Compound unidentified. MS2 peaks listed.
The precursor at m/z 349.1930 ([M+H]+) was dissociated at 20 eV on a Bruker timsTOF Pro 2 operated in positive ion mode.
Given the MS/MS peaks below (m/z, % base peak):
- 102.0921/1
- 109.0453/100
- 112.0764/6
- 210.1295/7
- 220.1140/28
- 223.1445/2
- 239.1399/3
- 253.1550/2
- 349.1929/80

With [M+H]+ as the ion type, we get M = 349.1930 - 1.0073 = 348.1857.
My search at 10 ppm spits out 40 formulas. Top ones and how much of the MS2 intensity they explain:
C19H25FN2O3 +2.3 ppm, 100%
C12H22F2N8O2 +6.7 ppm, 100%
C14H28N4O4S +7.5 ppm, 100%
Equal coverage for C19H25FN2O3 and C12H22F2N8O2 in the MS/MS; the formula we report is C19H25FN2O3 (+2.3 ppm, RDBE 8).
Formulas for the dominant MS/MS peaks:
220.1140 C13H15FNO+, loss of C6H11NO2
210.1295 C12H17FNO+, loss of C7H9NO2
112.0764 C6H10NO+, loss of C13H16FNO2
109.0453 C7H6F+, loss of C12H20N2O3; fluorobenzyl
Parts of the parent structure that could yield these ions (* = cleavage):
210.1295 *N1CCC(OCc2ccc(F)cc2)CC1
112.0764 *C1CC(C)CC(=O)N1
109.0453 *Cc1ccc(F)cc1
The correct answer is (4S,6S)-6-{4-[(4-fluorophenyl)methoxy]piperidine-1-carbonyl}-4-methylpiperidin-2-one, C19H25FN2O3, SMILES CC1CC(=O)NC(C(=O)N2CCC(OCc3ccc(F)cc3)CC2)C1.
